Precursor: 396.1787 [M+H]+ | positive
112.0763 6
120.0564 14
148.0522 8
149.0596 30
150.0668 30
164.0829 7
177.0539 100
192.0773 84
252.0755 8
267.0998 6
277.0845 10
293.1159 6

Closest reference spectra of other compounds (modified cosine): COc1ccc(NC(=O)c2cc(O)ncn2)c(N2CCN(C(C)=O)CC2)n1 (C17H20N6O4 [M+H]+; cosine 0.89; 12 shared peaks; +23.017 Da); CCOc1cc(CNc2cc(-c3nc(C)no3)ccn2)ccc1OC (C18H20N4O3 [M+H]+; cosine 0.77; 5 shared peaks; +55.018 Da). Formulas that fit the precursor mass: C16H30NO8P (+1.3 ppm), C19H21N7O3 (+2.1 ppm), C16H22F5N5O (-7.7 ppm); 92 CHNOPSFCl formulas within 10 ppm. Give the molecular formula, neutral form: C19H21N7O3. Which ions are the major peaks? 277.0845 C14H9N6O+; 192.0773 C9H10N3O2+; 150.0668 C7H8N3O+; 148.0522 C7H6N3O+; 120.0564 C6H6N3+. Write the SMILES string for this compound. COc1ccc(NC(=O)c2ccnc3ccnn23)c(N2CCN(C(C)=O)CC2)n1. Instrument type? Bruker timsTOF Pro 2. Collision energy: 60 eV. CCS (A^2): 195.5.
